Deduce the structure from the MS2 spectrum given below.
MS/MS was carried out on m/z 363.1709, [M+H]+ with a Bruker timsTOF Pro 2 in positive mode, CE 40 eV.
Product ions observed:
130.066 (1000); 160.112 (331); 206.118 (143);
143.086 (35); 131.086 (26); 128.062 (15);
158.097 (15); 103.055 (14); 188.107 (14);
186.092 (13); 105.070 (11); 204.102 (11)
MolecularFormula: C22H22N2O3. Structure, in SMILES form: O=C(Cc1c[nH]c2ccccc12)N1CCC(C(=O)O)(c2ccccc2)CC1.
